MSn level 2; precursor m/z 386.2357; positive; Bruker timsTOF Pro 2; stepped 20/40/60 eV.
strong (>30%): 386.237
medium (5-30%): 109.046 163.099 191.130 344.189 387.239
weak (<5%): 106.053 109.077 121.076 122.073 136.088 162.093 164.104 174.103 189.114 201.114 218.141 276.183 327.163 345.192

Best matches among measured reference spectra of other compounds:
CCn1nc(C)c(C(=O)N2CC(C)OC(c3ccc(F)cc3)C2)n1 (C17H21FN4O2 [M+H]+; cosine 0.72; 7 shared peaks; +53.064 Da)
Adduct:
[M+H]+
Which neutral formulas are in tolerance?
C21H28FN5O (+1.6 ppm), C13H35N7O2S2 (-2.4 ppm), C13H32FN7O3S (+3.3 ppm), C16H31N7O2S (+6.3 ppm), C19H38Cl2FNO (-7.9 ppm); 41 CHNOPSFCl formulas within 10 ppm
Composition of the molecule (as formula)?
C21H28FN5O
Ring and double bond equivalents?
10
2D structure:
Cc1nc(C(=O)N(Cc2cccc(F)c2)C(C)C)nc(N2CCC(N)C2)c1C
